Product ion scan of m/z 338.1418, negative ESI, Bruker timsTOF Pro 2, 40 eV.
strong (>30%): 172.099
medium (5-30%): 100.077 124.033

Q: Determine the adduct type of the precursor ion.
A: [M-H]-
Q: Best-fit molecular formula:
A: C17H22FNO5
Q: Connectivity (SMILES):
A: COc1ccc(CC(=O)N(CCC(=O)O)C2CCOCC2)cc1F
